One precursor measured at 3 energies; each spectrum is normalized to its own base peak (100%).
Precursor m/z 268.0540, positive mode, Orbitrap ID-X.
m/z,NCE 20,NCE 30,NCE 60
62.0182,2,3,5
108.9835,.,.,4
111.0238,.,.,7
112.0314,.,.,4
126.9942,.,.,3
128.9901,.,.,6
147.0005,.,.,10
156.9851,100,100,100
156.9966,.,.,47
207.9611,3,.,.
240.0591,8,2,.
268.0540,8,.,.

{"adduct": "[M+H-H2O]+", "fragments": "156.9851 C7H3ClFO+", "formula": "C13H13ClFNO3", "smiles": "O=C(O)C1CCCN(C(=O)c2cc(Cl)ccc2F)C1"}
